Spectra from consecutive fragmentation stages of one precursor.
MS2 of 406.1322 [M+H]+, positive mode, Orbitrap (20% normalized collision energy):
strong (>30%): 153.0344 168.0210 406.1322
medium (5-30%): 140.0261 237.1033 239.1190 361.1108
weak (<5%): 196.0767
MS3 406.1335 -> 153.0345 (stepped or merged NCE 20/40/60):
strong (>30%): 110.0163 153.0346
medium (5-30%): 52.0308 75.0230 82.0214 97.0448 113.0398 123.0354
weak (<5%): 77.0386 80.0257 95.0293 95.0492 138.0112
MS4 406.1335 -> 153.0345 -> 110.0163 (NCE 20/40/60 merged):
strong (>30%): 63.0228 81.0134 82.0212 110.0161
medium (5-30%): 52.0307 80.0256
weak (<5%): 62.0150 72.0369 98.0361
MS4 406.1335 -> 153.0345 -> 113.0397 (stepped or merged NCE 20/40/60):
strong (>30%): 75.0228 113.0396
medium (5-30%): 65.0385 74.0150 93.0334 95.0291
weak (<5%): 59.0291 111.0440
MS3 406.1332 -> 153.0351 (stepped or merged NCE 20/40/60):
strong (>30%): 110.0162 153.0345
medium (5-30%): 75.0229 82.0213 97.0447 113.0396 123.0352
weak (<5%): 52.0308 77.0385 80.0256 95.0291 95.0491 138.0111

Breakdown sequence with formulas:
C20H22ClFN3O3+ -(C12H16ClN3O)-> C8H6FO2+ -(C2H3O)-> C6H3FO+
C20H22ClFN3O3+ -(C12H16ClN3O)-> C8H6FO2+ -(C2O)-> C6H6FO+
Formula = C20H21ClFN3O3
Smiles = COc1ccc(F)cc1C(=O)N1CCN(C(C(N)=O)c2ccc(Cl)cc2)CC1
